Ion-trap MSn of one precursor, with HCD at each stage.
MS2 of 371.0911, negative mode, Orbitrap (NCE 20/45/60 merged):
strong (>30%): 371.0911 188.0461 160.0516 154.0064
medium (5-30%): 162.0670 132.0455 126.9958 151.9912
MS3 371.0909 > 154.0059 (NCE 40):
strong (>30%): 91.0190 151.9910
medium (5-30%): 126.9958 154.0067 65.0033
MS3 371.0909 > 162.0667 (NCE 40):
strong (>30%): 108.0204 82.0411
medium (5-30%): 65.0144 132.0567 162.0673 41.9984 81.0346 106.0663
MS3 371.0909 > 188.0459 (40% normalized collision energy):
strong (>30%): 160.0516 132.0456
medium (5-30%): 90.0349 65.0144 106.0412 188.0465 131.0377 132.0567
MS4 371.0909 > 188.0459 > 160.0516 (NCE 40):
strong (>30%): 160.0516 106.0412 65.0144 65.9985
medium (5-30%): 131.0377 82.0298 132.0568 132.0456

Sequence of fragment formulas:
C18H16ClN4O3- -(C11H11N3O2)-> C7H5ClNO-
C18H16ClN4O3- -(C10H8ClNO2)-> C8H8N3O-
C18H16ClN4O3- -(C9H10ClNO)-> C9H6N3O2- -(CO)-> C8H6N3O-
Give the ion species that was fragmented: [M-H]-
Provide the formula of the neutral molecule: C18H17ClN4O3
Resolved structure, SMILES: Cc1nc2cc[nH]n2c(=O)c1CC(=O)NC1CCOc2c(Cl)cccc21
